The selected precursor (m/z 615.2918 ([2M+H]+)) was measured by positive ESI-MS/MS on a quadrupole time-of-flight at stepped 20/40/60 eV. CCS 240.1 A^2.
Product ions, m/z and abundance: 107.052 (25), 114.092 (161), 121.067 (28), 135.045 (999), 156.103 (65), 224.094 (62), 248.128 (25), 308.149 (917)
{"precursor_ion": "C32H43N2O10+", "formula": "C16H21NO5", "rdbe": "7", "smiles": "COc1cccc(C(=O)N(CCC(=O)O)C2CCOCC2)c1"}
